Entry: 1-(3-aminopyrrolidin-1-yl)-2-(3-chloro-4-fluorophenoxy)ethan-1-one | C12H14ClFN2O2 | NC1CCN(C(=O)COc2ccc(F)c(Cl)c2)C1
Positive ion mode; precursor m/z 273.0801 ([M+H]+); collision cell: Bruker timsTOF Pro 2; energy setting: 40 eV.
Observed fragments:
159.0014 702 C7H5ClFO+
156.9968 372
131.0064 443 C6H5ClF+
128.9910 999 C6H3ClF+
111.0686 151 C6H9NO+
95.0301 327 C6H4F+
85.0769 187 C4H9N2+
83.0740 195 C5H9N+
